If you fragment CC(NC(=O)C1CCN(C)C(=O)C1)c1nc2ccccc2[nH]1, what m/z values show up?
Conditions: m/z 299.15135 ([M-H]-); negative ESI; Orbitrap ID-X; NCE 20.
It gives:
299.15130,1000(C16H19N4O2-) 160.08742,263(C9H10N3-) 155.08203,163(C7H11N2O2-)
143.06106,55(C9H7N2-)
